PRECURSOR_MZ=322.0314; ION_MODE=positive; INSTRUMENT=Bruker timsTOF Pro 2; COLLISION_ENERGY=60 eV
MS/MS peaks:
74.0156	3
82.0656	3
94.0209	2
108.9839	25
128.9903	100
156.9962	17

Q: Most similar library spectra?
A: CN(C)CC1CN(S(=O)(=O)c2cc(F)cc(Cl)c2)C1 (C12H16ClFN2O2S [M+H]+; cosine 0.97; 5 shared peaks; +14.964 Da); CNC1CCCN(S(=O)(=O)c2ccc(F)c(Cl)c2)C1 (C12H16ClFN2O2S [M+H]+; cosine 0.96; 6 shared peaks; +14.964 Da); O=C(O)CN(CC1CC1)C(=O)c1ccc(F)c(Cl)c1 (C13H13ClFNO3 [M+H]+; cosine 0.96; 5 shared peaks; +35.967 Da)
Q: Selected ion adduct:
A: [M+H]+
Q: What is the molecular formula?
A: C12H13ClFNO4S
Q: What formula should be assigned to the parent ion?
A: C12H14ClFNO4S+
Q: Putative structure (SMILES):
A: O=C(O)C1CCCN(S(=O)(=O)c2cc(F)cc(Cl)c2)C1
Q: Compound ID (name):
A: (3S)-1-(3-chloro-5-fluorobenzenesulfonyl)piperidine-3-carboxylic acid
